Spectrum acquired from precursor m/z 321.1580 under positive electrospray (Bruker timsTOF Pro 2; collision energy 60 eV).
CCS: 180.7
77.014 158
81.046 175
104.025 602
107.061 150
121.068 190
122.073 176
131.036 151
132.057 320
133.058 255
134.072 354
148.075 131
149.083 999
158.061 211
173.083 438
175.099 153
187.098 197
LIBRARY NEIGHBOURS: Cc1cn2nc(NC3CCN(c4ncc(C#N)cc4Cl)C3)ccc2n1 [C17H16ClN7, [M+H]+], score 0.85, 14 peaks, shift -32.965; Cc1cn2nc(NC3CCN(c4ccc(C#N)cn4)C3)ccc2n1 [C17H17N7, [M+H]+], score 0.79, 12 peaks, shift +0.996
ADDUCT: [M+H]+
FORMULA: C16H16N8
SMILES: Cc1cn2nc(NC3CCN(c4cnc(C#N)cn4)C3)ccc2n1
